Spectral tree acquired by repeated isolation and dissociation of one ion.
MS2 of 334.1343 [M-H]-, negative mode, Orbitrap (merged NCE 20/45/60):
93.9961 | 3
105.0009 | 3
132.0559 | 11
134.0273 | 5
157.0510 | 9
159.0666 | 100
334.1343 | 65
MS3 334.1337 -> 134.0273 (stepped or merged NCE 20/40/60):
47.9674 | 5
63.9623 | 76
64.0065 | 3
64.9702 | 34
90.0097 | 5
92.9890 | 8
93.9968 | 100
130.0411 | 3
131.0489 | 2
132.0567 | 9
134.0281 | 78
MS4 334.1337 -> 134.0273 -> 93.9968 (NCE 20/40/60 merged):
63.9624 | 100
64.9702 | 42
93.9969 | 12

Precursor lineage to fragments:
C15H20N5O2S- -(C11H12N4)-> C4H8NO2S- -(C3H4)-> CH4NO2S-
Which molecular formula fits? C15H21N5O2S. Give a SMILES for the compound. c12[nH]c(C)cc1ncnc2N1CC(CN(C)S(=O)(=O)C2CC2)C1. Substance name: N-methyl-N-[(1-{6-methyl-5H-pyrrolo[3,2-d]pyrimidin-4-yl}azetidin-3-yl)methyl]cyclopropanesulfonamide.
